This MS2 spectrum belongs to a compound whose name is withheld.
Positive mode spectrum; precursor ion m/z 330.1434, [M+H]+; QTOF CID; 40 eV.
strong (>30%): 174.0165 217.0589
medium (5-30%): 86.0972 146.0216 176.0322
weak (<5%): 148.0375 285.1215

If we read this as [M+H]+, the neutral should be 330.1434 - 1.0073 = 329.1361 Da.
Taking C15H18F3N3O2 from the 48 candidates at 10 ppm (+3.1 ppm error, RDBE 7).
Going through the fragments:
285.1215 C14H16F3N2O+, loss of formamide (or NH3 + CO) (CH3NO)
217.0589 C9H8F3N2O+, loss of C6H11NO
176.0322 C7H5F3NO+, loss of C8H14N2O
174.0165 C7H3F3NO+, loss of C8H16N2O
148.0375 C6H5F3N+, loss of C9H14N2O2
146.0216 C6H3F3N+, loss of C9H16N2O2
86.0972 C5H12N+, loss of C10H7F3N2O2; leucine/isoleucine immonium
Likely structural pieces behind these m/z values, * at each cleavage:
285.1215 *CCN(C(=O)c1cncc(C(F)(F)F)c1)C(*)CC(C)C
217.0589 *CCN(*)C(=O)c1cncc(C(F)(F)F)c1
176.0322 *C(=O)c1cncc(C(F)(F)F)c1
174.0165 *C(=O)c1cncc(C(F)(F)F)c1
The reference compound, C(F)(F)(F)c1cncc(C(=O)N2CCNC(=O)C2CC(C)C)c1, has the formula C15H18F3N3O2.
The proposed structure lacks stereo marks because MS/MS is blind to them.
